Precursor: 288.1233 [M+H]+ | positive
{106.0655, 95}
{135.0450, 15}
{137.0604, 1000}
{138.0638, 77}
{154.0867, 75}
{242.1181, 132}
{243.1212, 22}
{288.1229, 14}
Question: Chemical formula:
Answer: C16H17NO4
Question: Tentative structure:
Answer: CCc1oc(C(=O)NC(C(=O)O)c2ccccc2)cc1C
Question: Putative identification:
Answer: (2R)-2-[(5-ethyl-4-methylfuran-2-yl)formamido]-2-phenylacetic acid
Question: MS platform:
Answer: Bruker timsTOF Pro 2
Question: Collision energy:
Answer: 20 eV
Question: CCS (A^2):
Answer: 167.9
